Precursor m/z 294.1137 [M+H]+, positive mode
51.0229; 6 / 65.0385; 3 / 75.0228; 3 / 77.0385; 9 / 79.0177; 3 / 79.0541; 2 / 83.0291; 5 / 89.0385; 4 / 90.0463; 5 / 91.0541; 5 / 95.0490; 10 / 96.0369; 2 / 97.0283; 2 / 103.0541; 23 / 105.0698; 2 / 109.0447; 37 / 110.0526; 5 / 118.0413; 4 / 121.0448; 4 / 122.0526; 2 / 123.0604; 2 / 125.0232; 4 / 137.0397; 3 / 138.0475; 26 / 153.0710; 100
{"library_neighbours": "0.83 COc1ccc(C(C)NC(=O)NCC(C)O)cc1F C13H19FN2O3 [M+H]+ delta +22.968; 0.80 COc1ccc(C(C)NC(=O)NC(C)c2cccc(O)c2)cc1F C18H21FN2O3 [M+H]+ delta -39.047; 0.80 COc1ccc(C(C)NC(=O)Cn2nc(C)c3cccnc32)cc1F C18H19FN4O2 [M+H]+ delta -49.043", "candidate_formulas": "C15H16FNO4 (+0.3 ppm), C13H18F3NOS (+1.0 ppm), C11H15N7OS (+1.9 ppm), C18H15NO3 (+4.2 ppm), C16H12FN5 (-4.3 ppm); 17 CHNOPSFCl formulas within 5 ppm", "formula": "C15H16FNO4", "smiles": "c1(OC)ccc(C(C)NCc2ccc(C(=O)O)o2)cc1F", "instrument": "Orbitrap ID-X, MSn scans merged into one pseudo-MS2", "collision_energy": "stepped or merged NCE 15/20/40/60"}
